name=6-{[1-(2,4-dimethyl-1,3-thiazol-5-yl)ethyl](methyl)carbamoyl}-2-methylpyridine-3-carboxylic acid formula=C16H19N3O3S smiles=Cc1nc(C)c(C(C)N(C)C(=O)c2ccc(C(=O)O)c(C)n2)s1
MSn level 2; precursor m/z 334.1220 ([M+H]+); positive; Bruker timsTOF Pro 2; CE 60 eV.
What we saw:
73.011 <106>; 80.050 <155> C5H6N+; 90.034 <312> C6H4N+; 92.050 <52> C6H6N+; 93.034 <320>; 94.029 <129> C5H4NO+; 97.011 <35> C5H5S+; 99.027 <108>;
108.045 <304> C6H6NO+; 114.038 <748> C5H8NS+; 118.030 <681> C7H4NO+; 136.040 <1000> C7H6NO2+; 138.057 <27>; 140.054 <220> C7H10NS+; 152.072 <46>; 154.051 <115>
Ion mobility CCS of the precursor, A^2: 182.3
